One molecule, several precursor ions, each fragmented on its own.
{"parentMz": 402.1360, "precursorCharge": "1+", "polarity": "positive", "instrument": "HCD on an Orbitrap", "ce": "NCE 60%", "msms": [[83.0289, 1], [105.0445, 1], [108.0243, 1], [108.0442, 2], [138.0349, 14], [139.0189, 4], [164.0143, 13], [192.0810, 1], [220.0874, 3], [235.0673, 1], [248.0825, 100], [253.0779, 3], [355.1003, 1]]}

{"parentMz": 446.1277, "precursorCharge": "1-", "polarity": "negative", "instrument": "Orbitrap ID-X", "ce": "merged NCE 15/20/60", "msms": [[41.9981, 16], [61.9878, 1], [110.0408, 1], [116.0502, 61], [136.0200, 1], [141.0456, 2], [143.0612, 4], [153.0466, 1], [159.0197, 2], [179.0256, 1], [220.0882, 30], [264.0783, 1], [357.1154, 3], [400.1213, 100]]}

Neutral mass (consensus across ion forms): 401.1287 from 402.1360 as [M+H]+; 401.1295 from 446.1277 as [M+HCOO]-
Suggest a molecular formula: C22H16FN5O2
Peak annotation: from the [M+H]+ precursor, 164.0143 C8H3FNO2+, 138.0349 C7H5FNO+
Translate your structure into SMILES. NC(=O)c1cc(NC(=O)c2cn(-c3ccccc3)nc2-c2ccncc2)ccc1F
